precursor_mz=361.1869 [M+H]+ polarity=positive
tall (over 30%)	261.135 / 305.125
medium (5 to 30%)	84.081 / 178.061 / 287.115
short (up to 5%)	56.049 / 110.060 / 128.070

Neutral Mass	360.1798
Formula	C18H24N4O4
Fragments	305.125 C14H17N4O4+, 261.135 C13H17N4O2+, 84.081 C5H10N+
Smiles	CC(C)(C)OC(=O)N1CCC(OCc2nc(-c3ccncc3)no2)CC1
Instrument	Orbitrap ID-X
Collision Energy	NCE 20%
